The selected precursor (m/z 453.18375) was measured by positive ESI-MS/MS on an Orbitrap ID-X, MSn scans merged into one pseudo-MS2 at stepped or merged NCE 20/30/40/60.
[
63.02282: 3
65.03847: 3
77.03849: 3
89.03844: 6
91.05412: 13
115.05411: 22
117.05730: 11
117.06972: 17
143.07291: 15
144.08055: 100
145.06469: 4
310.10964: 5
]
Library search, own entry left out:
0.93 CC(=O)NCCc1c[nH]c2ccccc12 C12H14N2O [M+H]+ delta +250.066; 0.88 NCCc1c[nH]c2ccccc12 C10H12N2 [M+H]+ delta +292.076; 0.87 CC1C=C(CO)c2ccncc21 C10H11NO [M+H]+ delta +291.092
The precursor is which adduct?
[M+H]+
Formulas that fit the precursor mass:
C26H21FN6O (+0.9 ppm), C14H25FN8O8 (-3.2 ppm), C19H34Cl2N4O2S (-3.3 ppm), C21H30ClN4O3P (+4.6 ppm), C16H35F2N2O4PS2 (+4.6 ppm); 119 CHNOPSFCl formulas within 5 ppm
From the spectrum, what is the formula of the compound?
C26H21FN6O
Determine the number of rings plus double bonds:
19
Chemical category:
Pyrazoles
Enter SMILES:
CCc1nn2c(nnc3c(=O)n(CCc4c[nH]c5ccccc45)ccc32)c1-c1ccc(F)cc1
